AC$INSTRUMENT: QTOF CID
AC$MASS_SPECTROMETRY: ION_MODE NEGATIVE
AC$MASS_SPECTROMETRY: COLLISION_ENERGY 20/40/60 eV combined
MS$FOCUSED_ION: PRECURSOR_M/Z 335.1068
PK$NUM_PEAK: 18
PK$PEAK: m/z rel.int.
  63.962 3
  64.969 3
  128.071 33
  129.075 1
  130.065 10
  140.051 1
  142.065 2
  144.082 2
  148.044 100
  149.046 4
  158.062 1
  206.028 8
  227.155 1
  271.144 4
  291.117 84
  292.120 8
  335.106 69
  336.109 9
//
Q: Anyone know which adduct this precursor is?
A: [M-H]-
Q: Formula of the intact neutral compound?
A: C16H20N2O4S
Q: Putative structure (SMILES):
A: Cc1cc(C#N)cc(C)c1CS(=O)(=O)N1CCCC(C(=O)O)C1
